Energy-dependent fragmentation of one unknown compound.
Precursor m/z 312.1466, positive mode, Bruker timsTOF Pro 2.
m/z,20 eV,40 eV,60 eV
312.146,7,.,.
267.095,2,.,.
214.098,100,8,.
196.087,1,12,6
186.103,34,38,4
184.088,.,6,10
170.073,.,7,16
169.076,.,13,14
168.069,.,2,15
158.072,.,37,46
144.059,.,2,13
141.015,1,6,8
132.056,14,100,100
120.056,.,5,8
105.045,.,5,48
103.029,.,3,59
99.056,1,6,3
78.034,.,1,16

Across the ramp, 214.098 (C12H12N3O+) is the base peak at the low end and 132.056 (C7H6N3+) at the high end.
Q: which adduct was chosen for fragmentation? [M+H]+
Assigned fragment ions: 214.098 C12H12N3O+; 196.087 C12H10N3+; 186.103 C11H12N3+; 184.088 C11H10N3+; 170.073 C10H8N3+; 169.076 C11H9N2+; 168.069 C11H8N2+; 158.072 C9H8N3+
State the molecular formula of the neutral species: C16H17N5O2
Putative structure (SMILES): Cc1cc(NC(=O)C2CCN(c3ncccc3C#N)CC2)no1
